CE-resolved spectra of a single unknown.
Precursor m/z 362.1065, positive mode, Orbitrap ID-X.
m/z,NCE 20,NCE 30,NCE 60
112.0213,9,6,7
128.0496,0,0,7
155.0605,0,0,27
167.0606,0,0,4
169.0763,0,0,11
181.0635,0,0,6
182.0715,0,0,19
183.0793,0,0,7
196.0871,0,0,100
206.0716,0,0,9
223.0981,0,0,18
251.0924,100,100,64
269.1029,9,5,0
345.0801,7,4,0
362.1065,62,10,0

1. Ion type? [M+H]+
2. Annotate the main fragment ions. 251.0924 C14H11N4O+, 223.0981 C13H11N4+
3. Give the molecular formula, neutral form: C19H15N5OS
4. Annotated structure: Cc1nn(-c2ccccc2)c2nc3c(cc12)C(=O)NC(c1cccs1)N3
